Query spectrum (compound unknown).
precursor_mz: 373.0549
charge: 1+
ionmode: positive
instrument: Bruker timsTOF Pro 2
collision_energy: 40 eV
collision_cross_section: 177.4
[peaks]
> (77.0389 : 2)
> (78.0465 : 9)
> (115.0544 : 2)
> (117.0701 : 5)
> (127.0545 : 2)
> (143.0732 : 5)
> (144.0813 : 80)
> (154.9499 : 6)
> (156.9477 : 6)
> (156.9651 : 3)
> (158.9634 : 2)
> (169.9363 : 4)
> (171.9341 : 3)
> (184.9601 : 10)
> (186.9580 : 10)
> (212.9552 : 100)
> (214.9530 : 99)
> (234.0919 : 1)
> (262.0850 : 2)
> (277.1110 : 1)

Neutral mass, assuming [M+H]+: 373.0549 - 1.0073 = 372.0476 Da.
Elemental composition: C18H17BrN2O2, +0.8 ppm, RDBE 11.
Working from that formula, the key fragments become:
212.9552 C8H6BrO2+, loss of C10H12N2
184.9601 C7H6BrO+, loss of C11H12N2O
169.9363 C6H3BrO+, loss of C12H15N2O
154.9499 C6H4Br+, loss of C12H14N2O2
144.0813 C10H10N+, loss of C8H8BrNO2
143.0732 C10H9N+, loss of C8H9BrNO2
78.0465 C6H6+, loss of C12H12BrN2O2
Substructures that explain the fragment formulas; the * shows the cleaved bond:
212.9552 *C(=O)c1ccc(OC)c(Br)c1
184.9601 *c1ccc(OC)c(Br)c1
169.9363 *Oc1ccc(*)cc1Br
154.9499 *c1ccc(*)c(Br)c1
The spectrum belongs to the C18H17BrN2O2 compound COc1ccc(C(=O)NCCc2c[nH]c3ccccc23)cc1Br.
